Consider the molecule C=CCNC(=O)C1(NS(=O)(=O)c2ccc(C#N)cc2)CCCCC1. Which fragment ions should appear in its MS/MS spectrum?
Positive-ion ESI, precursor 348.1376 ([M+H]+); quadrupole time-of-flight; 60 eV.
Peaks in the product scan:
75.0231:5[C6H3+] 77.0390:5[C6H5+] 79.0546:22[C6H7+] 81.0705:34[C6H9+] 84.0450:6[C4H6NO+] 98.0972:12[C6H12N+] 102.0342:100[C7H4N+] 109.0652:3[C7H9O+] 120.0446:4[C7H6NO+] 122.0069:4[C6H4NS+] 130.0405:21 138.1284:2[C9H16N+] 150.0021:5[C7H4NOS+]
Ion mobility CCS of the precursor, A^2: 183.1
